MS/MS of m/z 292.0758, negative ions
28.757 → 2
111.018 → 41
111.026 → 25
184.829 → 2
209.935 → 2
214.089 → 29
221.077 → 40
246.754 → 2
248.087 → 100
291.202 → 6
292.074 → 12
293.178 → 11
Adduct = [M-H]-
Neutral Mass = 293.0834
Formula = C13H15N3O3S
Fragments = 248.087 C12H14N3OS-; 111.026 C6H7S-
Groups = carboxylic acid; amide; thiophene; imidazole
Name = 1-{2-[(5-ethylthiophen-2-yl)formamido]ethyl}-1H-imidazole-4-carboxylic acid
Smiles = CCc1ccc(C(=O)NCCn2cnc(C(=O)O)c2)s1
Instrument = Bruker timsTOF Pro 2
Collision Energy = 20 eV
Ccs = 181.9
